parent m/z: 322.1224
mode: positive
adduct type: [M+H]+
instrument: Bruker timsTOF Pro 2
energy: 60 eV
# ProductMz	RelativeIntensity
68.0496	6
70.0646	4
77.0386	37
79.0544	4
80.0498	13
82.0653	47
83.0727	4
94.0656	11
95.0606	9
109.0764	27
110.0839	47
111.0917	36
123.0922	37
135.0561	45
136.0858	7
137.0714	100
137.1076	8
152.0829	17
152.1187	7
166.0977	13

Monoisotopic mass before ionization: 321.1147
The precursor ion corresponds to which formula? C15H20N3O3S+
Which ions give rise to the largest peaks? 137.0714 C7H9N2O+; 135.0561 C7H7N2O+; 111.0917 C6H11N2+; 110.0839 C6H10N2+; 77.0386 C6H5+
Which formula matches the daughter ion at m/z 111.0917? C6H11N2+
From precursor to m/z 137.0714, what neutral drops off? C8H11NO2S
Signature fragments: 77.0386 = phenyl
Elemental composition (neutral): C15H19N3O3S
What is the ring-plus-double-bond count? 8
Moieties: amide, benzene ring, pyrazole
Enter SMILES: Cc1nn(C)c(C)c1C(=O)NCCS(=O)(=O)c1ccccc1
